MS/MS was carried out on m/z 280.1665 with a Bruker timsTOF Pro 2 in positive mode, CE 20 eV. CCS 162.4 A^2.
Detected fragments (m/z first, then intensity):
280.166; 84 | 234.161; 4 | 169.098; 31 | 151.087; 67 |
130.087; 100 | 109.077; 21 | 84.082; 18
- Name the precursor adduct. [M+H]+
- What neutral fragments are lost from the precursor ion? CH2O2 (formic acid (or H2O + CO)) to 234.161
- Formula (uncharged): C14H21N3O3
- Connectivity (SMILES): Cc1nn(C)cc1CCC(=O)N1CCCCC1C(=O)O
